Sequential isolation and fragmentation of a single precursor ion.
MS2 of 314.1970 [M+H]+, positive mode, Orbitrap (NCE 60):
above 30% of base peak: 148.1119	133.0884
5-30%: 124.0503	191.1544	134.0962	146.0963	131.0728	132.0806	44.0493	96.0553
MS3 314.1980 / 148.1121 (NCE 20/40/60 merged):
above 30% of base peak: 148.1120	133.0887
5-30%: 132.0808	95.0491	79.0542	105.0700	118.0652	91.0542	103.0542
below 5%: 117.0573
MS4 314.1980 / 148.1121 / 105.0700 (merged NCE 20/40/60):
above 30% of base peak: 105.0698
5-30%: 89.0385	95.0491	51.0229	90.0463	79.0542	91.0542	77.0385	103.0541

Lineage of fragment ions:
C17H24N5O+, minus C7H10N4O gives C10H14N+, minus C2H5N gives C8H9+
- Formula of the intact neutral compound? C17H23N5O
- Elucidated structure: Cc1cccc(N2CCN(C(=O)Nc3cnn(C)c3)CC2)c1C
